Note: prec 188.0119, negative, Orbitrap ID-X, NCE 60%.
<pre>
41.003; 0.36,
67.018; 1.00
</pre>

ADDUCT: [M-H]-
FORMULA: C7H8ClNO3
SMILES: Cc1noc(Cl)c1CCC(=O)O
